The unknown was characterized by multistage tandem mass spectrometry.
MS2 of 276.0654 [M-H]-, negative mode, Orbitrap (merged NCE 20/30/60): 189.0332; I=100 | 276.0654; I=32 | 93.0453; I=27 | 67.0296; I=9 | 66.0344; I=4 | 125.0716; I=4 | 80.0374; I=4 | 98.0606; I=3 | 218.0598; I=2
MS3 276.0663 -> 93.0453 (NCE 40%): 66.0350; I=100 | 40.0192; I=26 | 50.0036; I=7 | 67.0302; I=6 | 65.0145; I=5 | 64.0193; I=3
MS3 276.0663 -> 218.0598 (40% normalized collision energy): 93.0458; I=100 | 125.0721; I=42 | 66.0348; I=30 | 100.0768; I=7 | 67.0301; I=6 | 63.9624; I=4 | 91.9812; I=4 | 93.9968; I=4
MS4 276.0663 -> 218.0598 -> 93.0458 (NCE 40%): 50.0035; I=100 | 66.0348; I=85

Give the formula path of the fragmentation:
C9H14N3O5S- -(C4H9NO5S)-> C5H5N2-
C9H14N3O5S- -(C2H2O2)-> C7H12N3O3S- -(C2H7NO3S)-> C5H5N2-
Question: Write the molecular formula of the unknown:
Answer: C9H15N3O5S
Question: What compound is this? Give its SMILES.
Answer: COCCn1cc(S(=O)(=O)N(C)CC(=O)O)cn1
